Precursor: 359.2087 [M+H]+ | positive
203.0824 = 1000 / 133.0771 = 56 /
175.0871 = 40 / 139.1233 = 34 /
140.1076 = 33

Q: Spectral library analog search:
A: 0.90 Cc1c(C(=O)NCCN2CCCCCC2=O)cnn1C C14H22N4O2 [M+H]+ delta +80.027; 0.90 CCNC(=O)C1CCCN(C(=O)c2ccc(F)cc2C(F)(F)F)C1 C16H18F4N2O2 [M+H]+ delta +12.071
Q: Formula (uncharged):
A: C19H26N4O3
Q: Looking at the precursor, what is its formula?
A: C19H27N4O3+
Q: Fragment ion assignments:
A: 203.0824 C11H11N2O2+, 175.0871 C10H11N2O+, 133.0771 C8H9N2+
Q: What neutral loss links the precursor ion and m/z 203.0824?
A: C8H16N2O
Q: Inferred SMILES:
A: O=C1CCN(C)c2ccc(C(=O)NCC(C)N3CCCCC3=O)cc2N1
Q: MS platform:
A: Bruker timsTOF Pro 2
Q: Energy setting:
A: 40 eV
Q: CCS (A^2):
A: 195.1
